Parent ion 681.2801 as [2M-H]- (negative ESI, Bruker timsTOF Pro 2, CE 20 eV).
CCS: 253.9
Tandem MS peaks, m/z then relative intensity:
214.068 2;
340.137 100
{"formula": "C17H21F2NO4", "fragments": "340.137 C17H20F2NO4-", "smiles": "O=C(O)CCN(Cc1cccc(F)c1F)C(=O)CC1CCOCC1"}
